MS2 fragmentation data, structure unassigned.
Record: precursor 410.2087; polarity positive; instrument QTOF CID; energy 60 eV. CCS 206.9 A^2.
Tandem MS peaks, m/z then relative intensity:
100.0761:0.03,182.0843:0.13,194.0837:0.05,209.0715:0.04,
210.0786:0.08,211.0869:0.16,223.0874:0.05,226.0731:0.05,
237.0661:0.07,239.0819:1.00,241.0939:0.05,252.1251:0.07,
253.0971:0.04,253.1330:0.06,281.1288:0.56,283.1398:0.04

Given [M+H]+, one obtains M = 410.2087 - 1.0073 = 409.2014 Da.
Neutral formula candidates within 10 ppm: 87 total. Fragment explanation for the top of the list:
C21H32NO5P -0.9 ppm, 100%
C21H24FN7O -3.0 ppm, 100%
C23H27N3O4 +3.1 ppm, 98%
Tied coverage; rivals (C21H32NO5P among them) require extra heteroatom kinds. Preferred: C23H27N3O4, +3.1 ppm, RDBE 12.
Assign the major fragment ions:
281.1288 C17H17N2O2+, loss of C6H11NO2
253.1330 C16H17N2O+, loss of C7H11NO3
239.0819 C14H11N2O2+, loss of C9H17NO2
237.0661 C14H9N2O2+, loss of C9H19NO2
223.0874 C14H11N2O+, loss of C9H17NO3
211.0869 C13H11N2O+, loss of C10H17NO3
194.0837 C13H10N2+, loss of C10H18NO4
Give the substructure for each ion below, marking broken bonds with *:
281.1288 *Oc1ccc(-c2nc3ccccc3n2CCC)cc1OC
239.0819 *Oc1ccc(-c2nc3ccccc3n2*)cc1OC
237.0661 *Oc1ccc(-c2nc3ccccc3n2*)cc1OC
223.0874 *c1ccc(-c2nc3ccccc3n2*)cc1OC
Identification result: 2-[2-methoxy-4-(1-propyl-1H-1,3-benzodiazol-2-yl)phenoxy]-1-(morpholin-4-yl)ethan-1-one (C23H27N3O4) with SMILES c12ccccc1n(CCC)c(-c1ccc(OCC(=O)N3CCOCC3)c(OC)c1)n2.
